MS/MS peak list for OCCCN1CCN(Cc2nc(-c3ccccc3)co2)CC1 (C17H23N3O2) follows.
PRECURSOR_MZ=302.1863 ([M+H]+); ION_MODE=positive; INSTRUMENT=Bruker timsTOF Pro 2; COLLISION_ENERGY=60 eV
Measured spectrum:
Dominant, over 30%:
103.0548
Intermediate, 5 to 30%:
98.0846; 84.0815; 77.0394; 105.0343; 97.0770; 70.0660; 127.1236; 112.1001
Minor, up to 5%:
83.0610; 139.1236; 82.0658
CCS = 179.5
